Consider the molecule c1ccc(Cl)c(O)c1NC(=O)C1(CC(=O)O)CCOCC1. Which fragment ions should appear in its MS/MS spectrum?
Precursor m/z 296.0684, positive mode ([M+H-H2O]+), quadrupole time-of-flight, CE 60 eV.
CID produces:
77.0393 15 C6H5+
79.0549 16 C6H7+
81.0705 10 C6H9+
87.0006 5
99.0002 8 C5H4Cl+
106.0292 3 C6H4NO+
114.0110 100 C5H5ClN+
142.0058 37 C6H5ClNO+
154.0063 4 C7H5ClNO+
166.0065 8 C8H5ClNO+
170.0604 4 C11H8NO+
204.0220 6 C11H7ClNO+
CCS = 162.2
